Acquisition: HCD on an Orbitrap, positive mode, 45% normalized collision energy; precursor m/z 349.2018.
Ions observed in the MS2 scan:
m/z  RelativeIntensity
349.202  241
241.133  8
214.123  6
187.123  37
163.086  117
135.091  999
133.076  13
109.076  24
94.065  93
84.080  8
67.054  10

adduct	[M+H]+
formula	C21H24N4O
smiles	Cc1nc2c([nH]1)CC(C(=O)N1CCC(C#N)(c3ccccc3)CC1)CC2
